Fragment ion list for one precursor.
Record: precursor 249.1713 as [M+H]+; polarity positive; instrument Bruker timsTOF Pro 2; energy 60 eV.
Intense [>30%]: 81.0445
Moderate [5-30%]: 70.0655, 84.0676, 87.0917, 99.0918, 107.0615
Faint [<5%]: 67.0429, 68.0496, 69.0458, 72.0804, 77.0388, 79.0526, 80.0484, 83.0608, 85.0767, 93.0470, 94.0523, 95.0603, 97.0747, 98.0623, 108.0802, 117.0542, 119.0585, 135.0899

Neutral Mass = 248.1637
Precursor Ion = C13H21N4O+
Fragments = 99.0918 C5H11N2+; 87.0917 C4H11N2+; 84.0676 C4H8N2+; 81.0445 C4H5N2+; 70.0655 C4H8N+
Formula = C13H20N4O
Groups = amide, tertiary amine, piperazine, pyrazole
Smiles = C(C1CC1)N1CCN(C(=O)Cn2cccn2)CC1
